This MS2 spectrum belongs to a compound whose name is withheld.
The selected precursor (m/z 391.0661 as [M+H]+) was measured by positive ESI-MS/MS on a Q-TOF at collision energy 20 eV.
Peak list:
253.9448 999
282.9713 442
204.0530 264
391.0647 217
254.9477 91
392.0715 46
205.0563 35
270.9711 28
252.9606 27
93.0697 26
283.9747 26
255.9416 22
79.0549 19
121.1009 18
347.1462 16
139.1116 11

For [M+H]+ the neutral molecule weighs 391.0661 - 1.0073 = 390.0588.
Elemental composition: C18H19BrN2O3, +2.4 ppm, RDBE 10.
Explained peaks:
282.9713 C10H8BrN2O3+, loss of C8H12
253.9448 C9H5BrNO3+, loss of C9H15N
204.0530 C10H8N2O3+, loss of C8H12Br
Bond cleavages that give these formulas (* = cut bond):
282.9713 *CN(*)C(=O)c1cc2c(cc1Br)NC(=O)CO2
253.9448 *C(=O)c1cc2c(cc1Br)NC(=O)CO2
The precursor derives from 6-bromo-7-(2,3-dicyclopropylazetidine-1-carbonyl)-3,4-dihydro-2H-1,4-benzoxazin-3-one (C18H19BrN2O3), SMILES C1(=O)COc2cc(C(=O)N3CC(C4CC4)C3C3CC3)c(Br)cc2N1.
